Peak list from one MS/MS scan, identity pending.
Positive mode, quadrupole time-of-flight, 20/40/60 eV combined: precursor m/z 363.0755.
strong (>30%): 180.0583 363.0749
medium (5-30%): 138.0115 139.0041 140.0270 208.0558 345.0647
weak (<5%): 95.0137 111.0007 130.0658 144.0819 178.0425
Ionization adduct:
[M+H]+
From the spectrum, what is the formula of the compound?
C17H15ClN2O5
Structure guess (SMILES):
O=C(O)c1ccc(C(=O)NC2CCCN(c3ccccc3Cl)C2=O)o1
